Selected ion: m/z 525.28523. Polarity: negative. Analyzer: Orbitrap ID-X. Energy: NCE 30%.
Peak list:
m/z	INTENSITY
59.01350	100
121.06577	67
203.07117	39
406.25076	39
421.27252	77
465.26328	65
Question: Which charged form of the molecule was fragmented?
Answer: [M-H]-
Question: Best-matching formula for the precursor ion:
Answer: C31H41O7-
Question: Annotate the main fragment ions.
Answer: 465.26328 C29H37O5-; 421.27252 C28H37O3-; 406.25076 C27H34O3-; 203.07117 C12H11O3-; 121.06577 C8H9O-; 59.01350 C2H3O2-
Question: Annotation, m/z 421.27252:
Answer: C28H37O3-
Question: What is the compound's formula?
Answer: C31H42O7
Question: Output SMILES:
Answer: CC(=O)OC1CC2(C)C(CCC3C4(C)C=CC(=O)C(C)C4C(O)C(=O)C32C)C1=C(CCC=C(C)C)C(=O)O
Question: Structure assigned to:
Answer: Helvolinic acid
Question: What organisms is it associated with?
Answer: Chaetomidium setosum, Cephalosporium caerulens
